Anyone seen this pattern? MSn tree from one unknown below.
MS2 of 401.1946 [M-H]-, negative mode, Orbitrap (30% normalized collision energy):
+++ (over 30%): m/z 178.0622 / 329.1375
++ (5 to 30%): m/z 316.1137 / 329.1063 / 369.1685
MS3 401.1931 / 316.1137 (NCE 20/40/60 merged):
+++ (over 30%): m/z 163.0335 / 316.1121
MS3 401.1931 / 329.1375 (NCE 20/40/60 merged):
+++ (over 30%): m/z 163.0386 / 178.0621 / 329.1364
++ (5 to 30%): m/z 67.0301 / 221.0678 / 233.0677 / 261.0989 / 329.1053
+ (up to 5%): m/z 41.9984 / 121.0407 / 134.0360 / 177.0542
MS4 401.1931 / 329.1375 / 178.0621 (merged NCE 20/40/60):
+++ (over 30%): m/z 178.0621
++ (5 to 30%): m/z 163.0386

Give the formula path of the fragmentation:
C19H25N6O4-, minus C4H8O gives C15H17N6O3-, minus C7H9N3O gives C8H8N3O2-
Question: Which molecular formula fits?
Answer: C19H26N6O4
Question: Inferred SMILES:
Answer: COCCCn1c(C(=O)NCCCn2ccnc2)cc2c(=O)n(C)c(=O)n(C)c21
